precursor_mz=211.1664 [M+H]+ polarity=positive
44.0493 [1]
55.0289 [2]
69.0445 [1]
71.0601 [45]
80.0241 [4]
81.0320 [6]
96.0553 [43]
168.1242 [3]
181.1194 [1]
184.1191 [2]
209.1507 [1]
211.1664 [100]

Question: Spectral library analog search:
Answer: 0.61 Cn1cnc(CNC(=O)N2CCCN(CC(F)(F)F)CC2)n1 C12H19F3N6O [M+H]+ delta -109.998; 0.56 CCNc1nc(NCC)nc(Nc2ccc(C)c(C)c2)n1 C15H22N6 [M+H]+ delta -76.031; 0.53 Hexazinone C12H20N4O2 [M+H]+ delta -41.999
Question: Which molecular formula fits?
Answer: C9H18N6
Question: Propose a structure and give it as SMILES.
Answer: CN(C)c1nc(N(C)C)nc(N(C)C)n1
Question: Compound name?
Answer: altretamine
Question: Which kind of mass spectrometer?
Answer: Orbitrap ID-X, MSn scans merged into one pseudo-MS2
Question: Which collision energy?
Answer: NCE 20/40/45/60 merged
